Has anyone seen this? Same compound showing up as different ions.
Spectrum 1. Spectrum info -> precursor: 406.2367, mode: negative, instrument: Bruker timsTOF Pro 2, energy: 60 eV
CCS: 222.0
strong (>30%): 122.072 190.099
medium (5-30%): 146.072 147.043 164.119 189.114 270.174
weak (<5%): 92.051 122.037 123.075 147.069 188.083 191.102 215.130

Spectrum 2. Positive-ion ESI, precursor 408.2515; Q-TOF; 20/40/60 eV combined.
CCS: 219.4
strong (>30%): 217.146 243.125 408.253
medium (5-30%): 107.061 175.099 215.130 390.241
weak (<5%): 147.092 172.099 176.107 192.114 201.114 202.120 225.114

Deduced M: 407.2440 from 406.2367 as [M-H]-, 407.2442 from 408.2515 as [M+H]+.
{"formula": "C22H29N7O", "fragments": "from the [M+H]+ precursor, 390.241 C22H28N7+, 243.125 C13H15N4O+, 217.146 C12H17N4+, 215.130 C12H15N4+, 175.099 C9H11N4+", "smiles": "Cc1cc(C)nc(-n2cc(C(=O)Nc3cc(C4CCCCC4)[nH]n3)c(C(C)C)n2)n1"}
